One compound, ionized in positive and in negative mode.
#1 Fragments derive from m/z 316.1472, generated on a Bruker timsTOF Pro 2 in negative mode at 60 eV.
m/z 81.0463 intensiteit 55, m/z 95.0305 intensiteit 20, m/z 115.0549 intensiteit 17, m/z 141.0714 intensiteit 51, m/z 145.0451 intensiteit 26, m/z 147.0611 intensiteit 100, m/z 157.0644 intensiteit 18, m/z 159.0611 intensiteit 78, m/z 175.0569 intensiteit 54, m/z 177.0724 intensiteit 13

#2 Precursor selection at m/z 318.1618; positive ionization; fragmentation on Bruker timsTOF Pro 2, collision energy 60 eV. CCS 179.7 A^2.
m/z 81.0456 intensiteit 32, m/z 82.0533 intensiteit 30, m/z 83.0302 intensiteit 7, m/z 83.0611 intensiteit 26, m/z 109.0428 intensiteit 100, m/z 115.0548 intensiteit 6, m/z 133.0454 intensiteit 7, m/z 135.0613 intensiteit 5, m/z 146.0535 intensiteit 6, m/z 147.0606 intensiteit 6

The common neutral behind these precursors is 317.1545 from 316.1472 as [M-H]-; 317.1545 from 318.1618 as [M+H]+.
Q: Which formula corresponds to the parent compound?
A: C17H20FN3O2
Q: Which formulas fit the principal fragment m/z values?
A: from the [M-H]- precursor, 175.0569 C11H8FO-; 159.0611 C11H8F-; 147.0611 C10H8F-; 141.0714 C11H9-; 81.0463 C4H5N2-
Q: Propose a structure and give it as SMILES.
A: c1(F)ccc(C2(CNC(=O)c3ccnn3C)CCOCC2)cc1
